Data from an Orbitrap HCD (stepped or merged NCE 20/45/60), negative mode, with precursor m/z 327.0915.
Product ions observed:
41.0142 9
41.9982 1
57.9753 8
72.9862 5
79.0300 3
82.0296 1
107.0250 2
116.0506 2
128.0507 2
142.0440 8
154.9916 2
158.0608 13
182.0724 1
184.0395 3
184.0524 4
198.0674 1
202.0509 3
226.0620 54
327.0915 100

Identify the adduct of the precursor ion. [M-H]-
What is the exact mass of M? 328.0994
Which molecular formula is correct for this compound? C16H16N4O2S
Ion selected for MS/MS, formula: C16H15N4O2S-
Best-matching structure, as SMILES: Cc1onc(-c2ccccc2)c1C(=O)Nc1nnc(C(C)C)s1
Identify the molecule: 5-methyl-3-phenyl-N-[5-(propan-2-yl)-1,3,4-thiadiazol-2-yl]-1,2-oxazole-4-carboxamide
